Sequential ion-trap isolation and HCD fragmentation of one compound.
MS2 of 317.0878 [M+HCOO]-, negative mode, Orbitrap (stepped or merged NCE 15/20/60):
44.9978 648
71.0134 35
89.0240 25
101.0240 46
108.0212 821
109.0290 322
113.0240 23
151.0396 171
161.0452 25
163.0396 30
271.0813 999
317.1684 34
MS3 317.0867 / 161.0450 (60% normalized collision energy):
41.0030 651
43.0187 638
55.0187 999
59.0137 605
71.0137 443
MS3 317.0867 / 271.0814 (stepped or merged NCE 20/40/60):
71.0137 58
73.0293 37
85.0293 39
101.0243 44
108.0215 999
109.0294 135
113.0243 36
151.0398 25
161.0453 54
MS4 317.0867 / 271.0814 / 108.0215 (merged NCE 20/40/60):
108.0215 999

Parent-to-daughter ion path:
C13H17O9-, minus C7H8O4 gives C6H9O5-
C13H17O9-, minus CH2O2 gives C12H15O7-, minus C6H11O5 gives C6H4O2-
- Best-fit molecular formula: C12H16O7
- Write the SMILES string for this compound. OCC1OC(Oc2ccc(O)cc2)C(O)C(O)C1O
